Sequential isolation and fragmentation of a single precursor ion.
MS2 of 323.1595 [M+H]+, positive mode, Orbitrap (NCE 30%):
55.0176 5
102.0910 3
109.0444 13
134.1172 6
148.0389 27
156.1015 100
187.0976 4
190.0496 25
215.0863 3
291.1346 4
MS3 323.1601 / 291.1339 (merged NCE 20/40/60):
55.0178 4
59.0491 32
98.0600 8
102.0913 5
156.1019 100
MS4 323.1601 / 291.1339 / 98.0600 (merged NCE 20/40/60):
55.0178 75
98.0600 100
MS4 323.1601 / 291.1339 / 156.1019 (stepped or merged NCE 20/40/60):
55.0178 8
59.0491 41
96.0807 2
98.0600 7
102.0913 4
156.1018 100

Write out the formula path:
C16H23N2O5+, minus CH4O gives C15H19N2O4+, minus C10H11NO3 gives C5H8NO+
C16H23N2O5+, minus CH4O gives C15H19N2O4+, minus C7H5NO2 gives C8H14NO2+
Candidate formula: C16H22N2O5. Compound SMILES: COCCN(CCOC)C(=O)CCn1c(=O)oc2ccccc21.
